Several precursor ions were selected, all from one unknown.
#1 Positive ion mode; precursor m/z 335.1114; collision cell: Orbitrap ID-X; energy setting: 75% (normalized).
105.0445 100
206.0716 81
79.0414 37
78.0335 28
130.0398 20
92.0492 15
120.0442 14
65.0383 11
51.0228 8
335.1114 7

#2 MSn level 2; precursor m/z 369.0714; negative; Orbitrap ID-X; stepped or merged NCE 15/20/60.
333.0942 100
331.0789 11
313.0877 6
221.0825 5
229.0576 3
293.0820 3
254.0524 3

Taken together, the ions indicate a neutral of 334.1041 from 335.1114 as [M+H]+, 334.1020 from 369.0714 as [M+Cl]-.
Q: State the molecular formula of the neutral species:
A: C19H12F2N4
Q: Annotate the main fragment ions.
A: from the [M+H]+ precursor, 206.0716 C13H8N3+; 92.0492 C6H6N+; 78.0335 C5H4N+
Q: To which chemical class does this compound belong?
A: Pyrimidines and pyrimidine derivatives
Q: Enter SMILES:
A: Fc1ccc(Nc2nc(-c3ccncc3)nc3ccccc23)cc1F
